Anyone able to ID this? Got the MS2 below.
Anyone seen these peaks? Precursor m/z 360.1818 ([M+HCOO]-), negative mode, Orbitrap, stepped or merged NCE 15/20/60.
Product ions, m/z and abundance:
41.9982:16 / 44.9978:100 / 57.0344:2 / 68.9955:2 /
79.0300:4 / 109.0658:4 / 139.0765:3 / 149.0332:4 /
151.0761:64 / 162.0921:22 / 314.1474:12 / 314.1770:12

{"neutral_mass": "315.1834", "neutral_losses": "CH2O2 (formic acid from the adduct) to 314.1770", "formula": "C19H25NO3", "smiles": "o1c(C)cc(C(O)CCNC(=O)C(CC)c2ccccc2)c1C"}
